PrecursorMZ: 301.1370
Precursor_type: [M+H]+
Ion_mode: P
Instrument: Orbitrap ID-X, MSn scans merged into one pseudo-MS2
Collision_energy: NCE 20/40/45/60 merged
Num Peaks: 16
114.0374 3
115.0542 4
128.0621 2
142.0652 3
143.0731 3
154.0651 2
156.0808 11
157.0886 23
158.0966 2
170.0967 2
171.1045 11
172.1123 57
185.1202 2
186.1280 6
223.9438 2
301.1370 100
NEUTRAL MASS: 300.1296
FORMULA: C17H20N2OS
NAME: 6-ETHYL-2-METHYL-4-(THIOMORPHOLINE-4-CARBONYL)QUINOLINE
SMILES: CCc1ccc2nc(C)cc(C(=O)N3CCSCC3)c2c1
